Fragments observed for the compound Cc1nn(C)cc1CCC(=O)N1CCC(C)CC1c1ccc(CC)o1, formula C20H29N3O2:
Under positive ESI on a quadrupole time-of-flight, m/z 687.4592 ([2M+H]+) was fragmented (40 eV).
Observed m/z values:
above 30% of base peak: 344.232 [C20H30N3O2+]
5-30%: 98.096 [C6H12N+] / 248.176 [C14H22N3O+]
below 5%: 177.126 [C12H17O+]
Ion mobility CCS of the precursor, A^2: 273.8
